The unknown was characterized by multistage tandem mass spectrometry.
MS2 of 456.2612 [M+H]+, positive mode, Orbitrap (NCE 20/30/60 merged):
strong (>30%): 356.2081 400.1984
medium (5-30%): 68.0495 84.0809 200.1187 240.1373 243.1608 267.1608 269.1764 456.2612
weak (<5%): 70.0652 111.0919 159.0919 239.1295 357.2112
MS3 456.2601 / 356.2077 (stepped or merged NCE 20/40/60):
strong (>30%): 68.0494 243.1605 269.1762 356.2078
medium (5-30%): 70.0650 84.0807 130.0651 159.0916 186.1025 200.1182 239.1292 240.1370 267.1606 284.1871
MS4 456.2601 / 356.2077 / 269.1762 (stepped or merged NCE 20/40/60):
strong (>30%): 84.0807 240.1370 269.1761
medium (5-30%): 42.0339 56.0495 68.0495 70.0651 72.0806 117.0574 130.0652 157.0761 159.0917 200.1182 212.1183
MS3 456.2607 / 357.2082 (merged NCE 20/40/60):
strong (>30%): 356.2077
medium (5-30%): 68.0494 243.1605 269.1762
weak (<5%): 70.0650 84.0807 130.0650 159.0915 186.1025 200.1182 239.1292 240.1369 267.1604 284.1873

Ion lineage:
C24H34N5O4+, minus C5H8O2 gives C19H26N5O2+, minus C3H5NO2 gives C16H21N4+
formula	C24H33N5O4
smiles	Cc1cc(N2CCN(C3CC(C(=O)O)N(C(=O)OC(C)(C)C)C3)CC2)n(-c2ccccc2)n1
